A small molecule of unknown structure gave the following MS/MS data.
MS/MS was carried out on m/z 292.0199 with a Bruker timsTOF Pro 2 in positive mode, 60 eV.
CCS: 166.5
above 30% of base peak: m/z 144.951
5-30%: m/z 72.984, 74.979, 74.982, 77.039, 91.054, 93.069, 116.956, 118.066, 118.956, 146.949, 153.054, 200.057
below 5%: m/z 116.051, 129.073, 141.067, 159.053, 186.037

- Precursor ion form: [M+H-H2O]+
- Based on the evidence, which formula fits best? C14H12ClNO3S
- What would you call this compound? 5-(5-chlorothiophene-2-amido)-2,3-dimethylbenzoic acid
- In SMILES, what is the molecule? c1c(NC(=O)c2ccc(Cl)s2)cc(C(=O)O)c(C)c1C
